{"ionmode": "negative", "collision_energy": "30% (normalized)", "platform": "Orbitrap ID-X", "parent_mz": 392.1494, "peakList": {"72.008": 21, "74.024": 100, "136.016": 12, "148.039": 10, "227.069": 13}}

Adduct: [M-H]-
Formula: C23H23NO5
Class: Amino acids, peptides, and analogues
Smiles: O(Cc1ccccc1)c1ccc(C(O)C(N)C(=O)O)cc1OCc1ccccc1
